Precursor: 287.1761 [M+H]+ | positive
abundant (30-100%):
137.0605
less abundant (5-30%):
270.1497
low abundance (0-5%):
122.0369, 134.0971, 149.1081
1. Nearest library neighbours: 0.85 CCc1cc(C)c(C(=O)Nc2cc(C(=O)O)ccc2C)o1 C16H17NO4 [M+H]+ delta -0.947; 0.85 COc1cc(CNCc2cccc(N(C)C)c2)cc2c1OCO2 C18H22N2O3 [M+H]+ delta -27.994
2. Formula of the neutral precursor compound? C17H22N2O2
3. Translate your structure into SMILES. c1ccc(N(C)C)cc1CNCc1ccc(OC)c(O)c1
4. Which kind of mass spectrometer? Bruker timsTOF Pro 2
5. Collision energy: 20 eV
6. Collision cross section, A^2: 176.8
